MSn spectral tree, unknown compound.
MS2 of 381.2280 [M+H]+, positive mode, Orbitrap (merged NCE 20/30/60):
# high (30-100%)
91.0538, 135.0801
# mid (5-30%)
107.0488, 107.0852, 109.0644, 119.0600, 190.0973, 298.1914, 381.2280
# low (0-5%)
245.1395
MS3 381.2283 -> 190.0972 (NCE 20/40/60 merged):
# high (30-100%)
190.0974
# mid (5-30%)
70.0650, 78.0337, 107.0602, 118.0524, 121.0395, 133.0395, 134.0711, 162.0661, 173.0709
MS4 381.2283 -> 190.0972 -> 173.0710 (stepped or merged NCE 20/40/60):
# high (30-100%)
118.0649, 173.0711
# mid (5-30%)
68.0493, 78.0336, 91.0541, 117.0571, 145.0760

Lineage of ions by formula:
C22H29N4O2+ -(C12H17NO)-> C10H12N3O+ -(H3N)-> C10H9N2O+
Elemental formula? C22H28N4O2. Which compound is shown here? N-CYCLOPROPYL-6-(3-{[(2-ETHOXYPHENYL)METHYL]AMINO}PYRROLIDIN-1-YL)PYRIDINE-3-CARBOXAMIDE. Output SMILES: CCOc1ccccc1CNC1CCN(c2ccc(C(=O)NC3CC3)cn2)C1.
